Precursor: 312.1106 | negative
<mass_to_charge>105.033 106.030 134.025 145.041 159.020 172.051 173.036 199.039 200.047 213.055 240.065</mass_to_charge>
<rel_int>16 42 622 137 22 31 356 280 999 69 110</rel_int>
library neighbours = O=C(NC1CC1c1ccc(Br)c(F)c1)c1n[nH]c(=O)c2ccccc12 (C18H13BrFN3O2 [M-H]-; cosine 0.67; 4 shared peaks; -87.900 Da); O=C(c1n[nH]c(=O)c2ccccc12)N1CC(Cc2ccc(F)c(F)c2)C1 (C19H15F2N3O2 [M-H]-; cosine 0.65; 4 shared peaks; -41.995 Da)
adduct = [M-H]-
neutral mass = 313.1175
candidate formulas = C15H15N5O3 (+1.2 ppm), C15H15F4N3 (-7.5 ppm), C9H20ClN5O5 (+8.2 ppm); 36 CHNOPSFCl formulas within 10 ppm
formula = C15H15N5O3
smiles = CNC(=O)COc1ccc(NC(=O)c2ccn(CC#N)n2)cc1
instrument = Bruker timsTOF Pro 2
collision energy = 40 eV
ccs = 186.5
